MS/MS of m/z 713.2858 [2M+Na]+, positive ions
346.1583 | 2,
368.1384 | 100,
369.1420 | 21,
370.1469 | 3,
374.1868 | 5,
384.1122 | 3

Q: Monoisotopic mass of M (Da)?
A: 345.1489
Q: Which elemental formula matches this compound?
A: C18H20FN3O3
Q: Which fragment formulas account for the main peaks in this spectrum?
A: 368.1384 C18H20FN3NaO3+
Q: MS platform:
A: Bruker timsTOF Pro 2
Q: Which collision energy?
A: 20 eV
Q: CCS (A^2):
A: 247.6
